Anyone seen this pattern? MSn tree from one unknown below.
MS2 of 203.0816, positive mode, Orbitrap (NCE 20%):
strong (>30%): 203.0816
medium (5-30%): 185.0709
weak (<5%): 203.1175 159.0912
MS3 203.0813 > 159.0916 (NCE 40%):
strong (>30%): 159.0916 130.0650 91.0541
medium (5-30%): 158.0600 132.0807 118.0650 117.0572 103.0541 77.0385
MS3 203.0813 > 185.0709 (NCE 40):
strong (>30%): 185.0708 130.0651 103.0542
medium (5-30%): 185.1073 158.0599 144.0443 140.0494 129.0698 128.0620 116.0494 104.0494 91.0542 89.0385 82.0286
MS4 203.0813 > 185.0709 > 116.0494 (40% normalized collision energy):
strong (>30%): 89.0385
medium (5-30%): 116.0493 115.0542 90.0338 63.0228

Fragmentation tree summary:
C11H11N2O2+ -(CO2)-> C10H11N2+
C11H11N2O2+ -(H2O)-> C11H9N2O+
ADDUCT: [M+H]+
FORMULA: C11H10N2O2
SMILES: Cc1c(-c2ccccc2)n[nH]c1C(=O)O
